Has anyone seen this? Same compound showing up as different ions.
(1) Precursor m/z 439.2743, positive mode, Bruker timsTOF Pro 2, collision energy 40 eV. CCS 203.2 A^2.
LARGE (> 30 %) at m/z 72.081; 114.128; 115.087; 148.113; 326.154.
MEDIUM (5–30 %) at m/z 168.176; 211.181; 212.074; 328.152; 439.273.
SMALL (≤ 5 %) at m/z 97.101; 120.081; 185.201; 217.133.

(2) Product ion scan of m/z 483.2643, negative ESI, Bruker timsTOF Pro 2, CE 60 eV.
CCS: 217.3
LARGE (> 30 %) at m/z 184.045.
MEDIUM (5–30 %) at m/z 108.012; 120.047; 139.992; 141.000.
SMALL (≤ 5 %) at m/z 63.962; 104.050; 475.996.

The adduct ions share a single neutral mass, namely 438.2670 from 439.2743 as [M+H]+, 438.2661 from 483.2643 as [M+HCOO]-.
FORMULA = C22H38N4O3S
FRAGMENTS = from the [M+H]+ precursor, 326.154 C15H24N3O3S+; 148.113 C10H14N+; 115.087 C5H11N2O+; 114.128 C7H16N+; 72.081 C4H10N+
SMILES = CC1CC(C)CN(C(C)(C)CNC(=O)NC(C)c2ccc(S(=O)(=O)N(C)C)cc2)C1
